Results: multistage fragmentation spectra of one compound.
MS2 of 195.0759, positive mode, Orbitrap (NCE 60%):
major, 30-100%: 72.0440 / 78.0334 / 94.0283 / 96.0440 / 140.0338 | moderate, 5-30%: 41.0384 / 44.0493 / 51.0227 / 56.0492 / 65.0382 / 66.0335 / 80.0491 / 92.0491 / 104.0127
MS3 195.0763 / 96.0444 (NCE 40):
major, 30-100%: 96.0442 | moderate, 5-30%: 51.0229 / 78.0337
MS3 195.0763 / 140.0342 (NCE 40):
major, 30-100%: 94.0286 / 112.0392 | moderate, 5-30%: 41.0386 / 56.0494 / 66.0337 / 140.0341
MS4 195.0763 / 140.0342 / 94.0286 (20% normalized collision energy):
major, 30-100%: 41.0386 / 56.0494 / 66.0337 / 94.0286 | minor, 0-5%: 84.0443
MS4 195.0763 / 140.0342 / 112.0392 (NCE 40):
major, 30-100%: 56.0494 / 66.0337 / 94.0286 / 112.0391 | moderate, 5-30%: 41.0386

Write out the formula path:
C9H11N2O3+, minus C4H5NO2 gives C5H6NO+
C9H11N2O3+, minus C3H5N gives C6H6NO3+, minus CH2O2 gives C5H4NO+
C9H11N2O3+, minus C3H5N gives C6H6NO3+, minus CO gives C5H6NO2+
1. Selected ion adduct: [M+H]+
2. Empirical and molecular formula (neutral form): C9H10N2O3
3. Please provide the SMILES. N(C)(C)C(=O)c1cccc(C(=O)O)n1
